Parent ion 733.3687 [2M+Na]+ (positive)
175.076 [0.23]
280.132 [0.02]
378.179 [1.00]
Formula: C20H25N3O3
Fragments: 378.179 C20H25N3NaO3+, 175.076 C11H11O2+
Name: 1-(3,3-dimethyl-2,3-dihydro-1-benzofuran-7-carbonyl)-2-(5-ethyl-1,2,4-oxadiazol-3-yl)piperidine
Smiles: CCc1nc(C2CCCCN2C(=O)c2cccc3c2OCC3(C)C)no1
Instrument: Bruker timsTOF Pro 2
Collision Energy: 60 eV
Ccs: 258.2
